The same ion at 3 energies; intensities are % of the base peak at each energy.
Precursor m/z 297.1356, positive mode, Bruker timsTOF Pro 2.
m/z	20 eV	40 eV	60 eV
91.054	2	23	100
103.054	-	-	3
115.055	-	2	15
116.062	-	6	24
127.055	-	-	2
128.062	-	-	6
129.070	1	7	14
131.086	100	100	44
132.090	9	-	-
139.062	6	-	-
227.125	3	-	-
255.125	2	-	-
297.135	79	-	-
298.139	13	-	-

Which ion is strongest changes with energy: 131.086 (C10H11+) at the low end, 91.054 (C7H7+) at the high end.
- How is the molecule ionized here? [M+H]+
- Top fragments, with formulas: 131.086 C10H11+; 129.070 C10H9+; 116.062 C9H8+; 115.055 C9H7+; 91.054 C7H7+
- Elemental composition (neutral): C16H16N4O2
- What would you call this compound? 3-[(5-methyl-1,2,4-oxadiazol-3-yl)methyl]-5-(1,2,3,4-tetrahydronaphthalen-1-yl)-1,2,4-oxadiazole
- Annotation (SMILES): Cc1nc(Cc2noc(C3CCCc4ccccc43)n2)no1
